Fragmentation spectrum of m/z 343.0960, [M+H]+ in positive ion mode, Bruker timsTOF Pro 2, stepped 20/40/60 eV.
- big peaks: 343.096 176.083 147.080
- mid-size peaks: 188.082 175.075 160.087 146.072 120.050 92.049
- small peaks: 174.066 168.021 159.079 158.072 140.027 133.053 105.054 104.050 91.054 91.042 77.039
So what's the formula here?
C17H15ClN4O2
2D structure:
Cn1ncnc1-c1ccc(OCC(=O)Nc2cccc(Cl)c2)cc1
What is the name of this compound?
N-(3-chlorophenyl)-2-[4-(1-methyl-1H-1,2,4-triazol-5-yl)phenoxy]acetamide
